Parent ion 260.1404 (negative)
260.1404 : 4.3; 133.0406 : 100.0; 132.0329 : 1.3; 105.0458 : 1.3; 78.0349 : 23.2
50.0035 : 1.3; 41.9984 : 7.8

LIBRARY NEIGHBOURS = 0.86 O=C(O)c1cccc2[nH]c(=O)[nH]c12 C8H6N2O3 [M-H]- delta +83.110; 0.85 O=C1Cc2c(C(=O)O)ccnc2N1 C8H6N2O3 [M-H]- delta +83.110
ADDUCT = [M-H]-
CANDIDATE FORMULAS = C14H19N3O2 (-0.2 ppm), C7H19N9S (-2.8 ppm), C9H20ClN7 (+3.1 ppm), C11H20FN3O3 (-4.6 ppm), C9H19F4N3O (+4.8 ppm)
FORMULA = C14H19N3O2
SMILES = CC(C)CCCNC(=O)c1[nH]c(=O)c(C#N)cc1C
INSTRUMENT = Orbitrap ID-X, MSn scans merged into one pseudo-MS2
COLLISION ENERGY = NCE 20/30/40/60 merged
